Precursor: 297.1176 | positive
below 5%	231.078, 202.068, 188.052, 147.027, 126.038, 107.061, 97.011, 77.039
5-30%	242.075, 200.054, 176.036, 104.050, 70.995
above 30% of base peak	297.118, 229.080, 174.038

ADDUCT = [M+H]+
FORMULA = C16H16N4S
PRECURSOR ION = C16H17N4S+
GROUPS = tertiary amine; benzene ring; pyrazole; thiazole
SMILES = c1ccc(-c2nc(CN3CC(n4cccn4)C3)cs2)cc1
INSTRUMENT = Bruker timsTOF Pro 2
COLLISION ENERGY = stepped 20/40/60 eV
CCS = 169.9
